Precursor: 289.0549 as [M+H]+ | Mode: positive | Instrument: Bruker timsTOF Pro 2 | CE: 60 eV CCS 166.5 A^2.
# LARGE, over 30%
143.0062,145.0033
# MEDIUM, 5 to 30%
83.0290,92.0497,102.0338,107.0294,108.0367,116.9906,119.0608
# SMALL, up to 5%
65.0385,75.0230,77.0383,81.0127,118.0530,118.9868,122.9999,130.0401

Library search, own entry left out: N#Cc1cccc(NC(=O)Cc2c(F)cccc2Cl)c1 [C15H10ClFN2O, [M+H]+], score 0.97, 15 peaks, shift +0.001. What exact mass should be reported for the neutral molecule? 288.0466. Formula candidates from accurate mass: C7H12Cl2F2N6 (+2.7 ppm), C15H10ClFN2O (+3.7 ppm), C7H16N2O6S2 (+9.2 ppm); 49 CHNOPSFCl formulas within 10 ppm. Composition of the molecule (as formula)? C15H10ClFN2O. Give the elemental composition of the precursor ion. C15H11ClFN2O+. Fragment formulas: 143.0062 C7H5ClF+; 108.0367 C7H5F+; 107.0294 C7H4F+. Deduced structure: N#Cc1ccc(NC(=O)Cc2c(F)cccc2Cl)cc1. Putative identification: 2-(2-chloro-6-fluorophenyl)-N-(4-cyanophenyl)acetamide.
